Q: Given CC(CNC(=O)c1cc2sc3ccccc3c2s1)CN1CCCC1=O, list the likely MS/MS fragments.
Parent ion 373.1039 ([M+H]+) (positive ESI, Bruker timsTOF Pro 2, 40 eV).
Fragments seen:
Mz:98.060 intensity:0.17 id:C5H8NO+ / Mz:139.124 intensity:0.11 id:C8H15N2+ / Mz:140.108 intensity:0.28 id:C8H14NO+ / Mz:183.113 intensity:0.05 id:C9H15N2O2+ / Mz:188.983 intensity:0.16 id:C10H5S2+ / Mz:216.978 intensity:1.00 id:C11H5OS2+
